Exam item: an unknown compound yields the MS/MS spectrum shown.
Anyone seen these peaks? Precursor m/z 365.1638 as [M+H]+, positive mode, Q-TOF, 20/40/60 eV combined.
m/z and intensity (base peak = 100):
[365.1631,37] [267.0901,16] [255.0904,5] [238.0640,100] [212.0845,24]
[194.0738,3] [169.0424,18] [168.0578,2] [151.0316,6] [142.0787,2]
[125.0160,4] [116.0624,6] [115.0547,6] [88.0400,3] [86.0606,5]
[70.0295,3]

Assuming [M+H]+, subtracting the adduct gives 365.1638 - 1.0073 = 364.1565 Da for the neutral.
Elemental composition C19H25ClN2O3 (+3.2 ppm, RDBE 8), picked from 79 formulas within 10 ppm.
Fragment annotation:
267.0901 C13H16ClN2O2+, loss of C6H10O
255.0904 C12H16ClN2O2+, loss of C7H10O
238.0640 C12H13ClNO2+, loss of C7H13NO
212.0845 C11H15ClNO+, loss of C8H11NO2
169.0424 C9H10ClO+, loss of C10H16N2O2
151.0316 C9H8Cl+, loss of C10H18N2O3
116.0624 C9H8+, loss of C10H18ClN2O3
115.0547 C9H7+, loss of C10H19ClN2O3
86.0606 C4H8NO+, loss of C15H18ClNO2
Fragments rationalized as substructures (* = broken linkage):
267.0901 *CNC(=O)N1CCOC(c2cccc(Cl)c2)C1C
255.0904 *NC(=O)N1CCOC(c2cccc(Cl)c2)C1C
238.0640 *C(=O)N1CCOC(c2cccc(Cl)c2)C1C
212.0845 *N1CCOC(c2cccc(Cl)c2)C1C
Our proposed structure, N1(C(=O)NCC2CCOC2C=C)CCOC(c2cccc(Cl)c2)C1C, matches the formula C19H25ClN2O3.
